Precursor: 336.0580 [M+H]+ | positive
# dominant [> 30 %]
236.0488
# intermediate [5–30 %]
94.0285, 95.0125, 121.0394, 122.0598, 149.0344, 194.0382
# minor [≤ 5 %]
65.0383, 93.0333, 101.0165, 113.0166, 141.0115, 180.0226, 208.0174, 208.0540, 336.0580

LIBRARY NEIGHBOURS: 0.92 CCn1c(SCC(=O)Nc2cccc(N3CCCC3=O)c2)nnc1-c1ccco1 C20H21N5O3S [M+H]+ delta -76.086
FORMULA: C13H13N5O2S2
FRAGMENTS: 236.0488 C10H10N3O2S+, 194.0382 C8H8N3OS+, 180.0226 C7H6N3OS+
GROUPS: amide, thioether, furan, thiazole
SMILES: C(C)n1c(SCC(=O)Nc2nccs2)nnc1-c1ccco1
INSTRUMENT: Orbitrap ID-X
COLLISION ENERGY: merged NCE 15/20/60
